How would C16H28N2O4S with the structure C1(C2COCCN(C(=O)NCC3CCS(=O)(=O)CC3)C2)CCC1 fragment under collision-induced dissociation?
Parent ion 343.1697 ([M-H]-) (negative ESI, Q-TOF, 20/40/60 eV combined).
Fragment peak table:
- +++, over 30%: 343.1697 [C16H27N2O4S-], 188.0387 [C7H10NO3S-], 154.1236 [C9H16NO-], 96.0821 [C6H10N-]
- ++, 5 to 30%: 160.0433 [C6H10NO2S-], 145.0323 [C6H9O2S-], 124.1126 [C8H14N-]
- +, up to 5%: 97.0661 [C6H9O-]
